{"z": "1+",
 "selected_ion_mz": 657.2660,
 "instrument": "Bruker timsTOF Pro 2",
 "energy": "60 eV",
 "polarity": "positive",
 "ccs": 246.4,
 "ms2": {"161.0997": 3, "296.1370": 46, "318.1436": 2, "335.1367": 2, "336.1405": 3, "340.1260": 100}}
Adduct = [2M+Na]+
Neutral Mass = 317.1376
Formula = C16H19N3O4
Smiles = Cc1nn(CC(=O)N2CCC(COc3ccccc3)C2)c(=O)o1
